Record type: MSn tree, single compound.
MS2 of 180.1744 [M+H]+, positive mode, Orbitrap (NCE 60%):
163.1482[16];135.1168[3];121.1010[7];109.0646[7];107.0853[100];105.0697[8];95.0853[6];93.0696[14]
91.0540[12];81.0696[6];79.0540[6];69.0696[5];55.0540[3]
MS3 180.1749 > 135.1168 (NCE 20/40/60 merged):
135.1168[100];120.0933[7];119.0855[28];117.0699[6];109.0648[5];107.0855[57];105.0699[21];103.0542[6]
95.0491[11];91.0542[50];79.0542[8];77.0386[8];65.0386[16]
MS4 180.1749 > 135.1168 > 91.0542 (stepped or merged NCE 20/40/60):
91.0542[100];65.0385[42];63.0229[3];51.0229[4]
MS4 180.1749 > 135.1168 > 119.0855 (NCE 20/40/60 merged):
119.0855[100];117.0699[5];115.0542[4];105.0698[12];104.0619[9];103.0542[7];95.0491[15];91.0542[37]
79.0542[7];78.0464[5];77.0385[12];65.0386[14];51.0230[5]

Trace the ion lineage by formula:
C12H22N+ -(C2H7N)-> C10H15+ -(C3H8)-> C7H7+
C12H22N+ -(C2H7N)-> C10H15+ -(CH4)-> C9H11+
- Write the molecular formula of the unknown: C12H21N
- Can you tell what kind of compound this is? Organonitrogen compounds / Amines
- SMILES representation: CC12CC3CC(C)(C1)CC(N)(C3)C2
- What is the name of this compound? Memantine
